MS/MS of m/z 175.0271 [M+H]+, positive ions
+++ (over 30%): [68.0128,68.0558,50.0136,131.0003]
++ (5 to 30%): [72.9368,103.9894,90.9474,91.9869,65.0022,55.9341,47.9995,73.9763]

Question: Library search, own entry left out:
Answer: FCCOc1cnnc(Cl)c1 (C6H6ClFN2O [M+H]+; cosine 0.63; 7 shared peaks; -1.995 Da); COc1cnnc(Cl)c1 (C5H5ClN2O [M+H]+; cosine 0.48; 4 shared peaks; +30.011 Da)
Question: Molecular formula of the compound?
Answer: C6H7ClN2O2
Question: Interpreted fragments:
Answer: 131.0003 C4H4ClN2O+
Question: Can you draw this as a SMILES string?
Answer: COc1cc(Cl)nnc1OC
Question: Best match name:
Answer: 6-CHLORO-3,4-DIMETHOXYPYRIDAZINE
Question: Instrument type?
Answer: Orbitrap ID-X
Question: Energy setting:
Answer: NCE 60
